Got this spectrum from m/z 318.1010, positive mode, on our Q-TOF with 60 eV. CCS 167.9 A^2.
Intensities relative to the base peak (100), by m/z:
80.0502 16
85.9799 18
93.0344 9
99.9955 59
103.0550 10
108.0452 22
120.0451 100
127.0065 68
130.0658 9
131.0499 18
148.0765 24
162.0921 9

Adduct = [M+H]+
Formula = C16H16ClN3O2
Smiles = C1N(C(=O)c2nc(C)ncc2Cl)c2ccccc2OC1(C)C
